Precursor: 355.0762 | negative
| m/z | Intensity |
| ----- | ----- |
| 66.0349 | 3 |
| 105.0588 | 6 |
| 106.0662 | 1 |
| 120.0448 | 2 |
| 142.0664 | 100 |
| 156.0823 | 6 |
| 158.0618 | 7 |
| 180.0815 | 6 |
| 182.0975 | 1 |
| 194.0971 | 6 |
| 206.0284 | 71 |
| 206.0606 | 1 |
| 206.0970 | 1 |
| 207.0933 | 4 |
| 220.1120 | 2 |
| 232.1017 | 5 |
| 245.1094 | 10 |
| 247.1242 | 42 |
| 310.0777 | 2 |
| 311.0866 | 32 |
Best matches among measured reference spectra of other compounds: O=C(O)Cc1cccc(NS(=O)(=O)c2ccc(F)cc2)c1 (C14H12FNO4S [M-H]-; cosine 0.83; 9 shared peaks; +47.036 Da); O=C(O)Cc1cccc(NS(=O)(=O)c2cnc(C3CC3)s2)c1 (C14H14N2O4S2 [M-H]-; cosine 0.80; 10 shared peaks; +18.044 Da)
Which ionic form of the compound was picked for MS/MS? [M-H]-
Formula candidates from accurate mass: C16H10F2N6O2 (+0.4 ppm), C18H16N2O4S (+1.1 ppm), C8H18Cl2N10S (+5.9 ppm), C9H15F3N8S2 (+6.1 ppm), C18H16F4OS (-6.5 ppm); 128 CHNOPSFCl formulas within 10 ppm
Which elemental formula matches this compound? C18H16N2O4S
SMILES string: Cc1ccc(S(=O)(=O)Nc2cccc(CC(=O)O)c2)c2cccnc12
MS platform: Bruker timsTOF Pro 2
Which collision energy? 40 eV
CCS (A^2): 180.9
